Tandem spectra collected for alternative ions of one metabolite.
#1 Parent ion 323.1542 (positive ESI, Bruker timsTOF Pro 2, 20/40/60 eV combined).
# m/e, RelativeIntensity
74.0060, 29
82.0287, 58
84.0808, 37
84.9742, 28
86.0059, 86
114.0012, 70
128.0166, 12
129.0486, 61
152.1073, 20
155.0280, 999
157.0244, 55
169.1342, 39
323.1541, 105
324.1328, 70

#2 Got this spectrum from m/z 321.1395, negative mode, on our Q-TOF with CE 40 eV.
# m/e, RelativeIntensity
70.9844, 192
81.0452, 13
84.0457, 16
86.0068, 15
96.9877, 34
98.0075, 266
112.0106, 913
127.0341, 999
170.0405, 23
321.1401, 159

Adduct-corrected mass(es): 322.1469 from 323.1542 as [M+H]+; 322.1468 from 321.1395 as [M-H]-.
Write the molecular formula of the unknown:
C15H22N4O2S
What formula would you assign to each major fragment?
from the [M-H]- precursor, 127.0341 C5H7N2S-; 112.0106 C4H4N2S-; 98.0075 C4H4NS-
2D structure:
CNc1snc(C)c1C(=O)NC1CCN(C(=O)C2CC2)CC1
Annotated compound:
N-(1-cyclopropanecarbonylpiperidin-4-yl)-3-methyl-5-(methylamino)-1,2-thiazole-4-carboxamide
